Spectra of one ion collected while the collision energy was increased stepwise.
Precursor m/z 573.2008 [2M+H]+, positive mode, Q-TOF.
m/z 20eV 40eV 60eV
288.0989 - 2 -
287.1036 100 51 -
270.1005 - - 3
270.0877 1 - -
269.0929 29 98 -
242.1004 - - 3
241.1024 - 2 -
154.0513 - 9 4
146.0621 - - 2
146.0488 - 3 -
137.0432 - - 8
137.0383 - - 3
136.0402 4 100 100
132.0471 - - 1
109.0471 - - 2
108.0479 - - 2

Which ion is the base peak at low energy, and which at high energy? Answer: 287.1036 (C15H15N2O4+) and 136.0402 (C7H6NO2+), respectively.
Question: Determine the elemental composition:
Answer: C15H14N2O4
Question: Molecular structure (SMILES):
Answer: O=C(O)Cc1ccccc1NC(=O)c1coc(C2CC2)n1
Question: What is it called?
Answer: 2-[2-(2-cyclopropyl-1,3-oxazole-4-amido)phenyl]acetic acid
